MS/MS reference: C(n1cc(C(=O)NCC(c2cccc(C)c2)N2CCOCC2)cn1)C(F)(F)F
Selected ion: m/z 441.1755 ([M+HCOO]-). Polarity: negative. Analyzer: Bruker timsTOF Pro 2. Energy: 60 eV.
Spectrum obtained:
major (> 30 %): m/z 109.0207 [C5H2FN2-], 149.0333 [C5H4F3N2-]
moderate (5–30 %): m/z 65.0143 [C3HN2-], 89.0135 [C5HN2-], 102.0159, 129.0260 [C5H3F2N2-], 130.0665 [C9H8N-], 132.0827, 272.1430
minor (≤ 5 %): m/z 83.0280, 89.0202, 129.0319, 144.0208
CCS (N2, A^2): 203.5
